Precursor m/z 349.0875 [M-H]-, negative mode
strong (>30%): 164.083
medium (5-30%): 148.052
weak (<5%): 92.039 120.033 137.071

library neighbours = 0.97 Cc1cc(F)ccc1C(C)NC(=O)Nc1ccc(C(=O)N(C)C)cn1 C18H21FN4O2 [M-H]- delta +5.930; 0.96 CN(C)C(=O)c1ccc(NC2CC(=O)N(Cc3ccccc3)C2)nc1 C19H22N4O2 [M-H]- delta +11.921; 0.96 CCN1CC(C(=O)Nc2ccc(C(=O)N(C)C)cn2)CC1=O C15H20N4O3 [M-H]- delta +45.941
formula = C16H16ClFN4O2
precursor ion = C16H15ClFN4O2-
fragments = 164.083 C8H10N3O-, 148.052 C7H6N3O-
smiles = CN(C)C(=O)c1ccc(NC(=O)NCc2ccc(F)c(Cl)c2)nc1
instrument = Bruker timsTOF Pro 2
collision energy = 40 eV
ccs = 189.9
